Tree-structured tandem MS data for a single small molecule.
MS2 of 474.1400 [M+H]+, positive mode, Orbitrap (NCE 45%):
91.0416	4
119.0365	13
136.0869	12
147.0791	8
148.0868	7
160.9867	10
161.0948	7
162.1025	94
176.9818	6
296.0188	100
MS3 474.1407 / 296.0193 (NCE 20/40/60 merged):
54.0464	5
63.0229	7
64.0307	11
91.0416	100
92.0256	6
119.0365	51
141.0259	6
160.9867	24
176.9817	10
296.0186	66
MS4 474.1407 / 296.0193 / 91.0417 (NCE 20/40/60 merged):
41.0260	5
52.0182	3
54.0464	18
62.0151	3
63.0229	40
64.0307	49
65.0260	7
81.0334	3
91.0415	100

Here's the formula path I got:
C22H22F2N5O3S+, minus C9H14N4 gives C13H8F2NO3S+, minus C7H3F2O3S gives C6H5N+
Question: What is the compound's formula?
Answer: C22H21F2N5O3S
Question: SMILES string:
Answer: Fc1cc(S(=O)(=O)Nc2cccc(C(=O)N3CCCC(c4ccnc(N)n4)C3)c2)ccc1F
